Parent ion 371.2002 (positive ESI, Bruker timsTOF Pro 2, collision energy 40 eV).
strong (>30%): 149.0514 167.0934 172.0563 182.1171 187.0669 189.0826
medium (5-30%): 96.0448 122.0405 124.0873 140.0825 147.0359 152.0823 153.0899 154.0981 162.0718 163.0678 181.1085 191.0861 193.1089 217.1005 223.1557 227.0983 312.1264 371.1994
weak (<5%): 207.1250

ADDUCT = [M+H]+
FORMULA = C19H23FN6O
SMILES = CN(C)c1nc(CN(C)C2CCN(c3cccc(F)c3C#N)C2)cc(=O)[nH]1
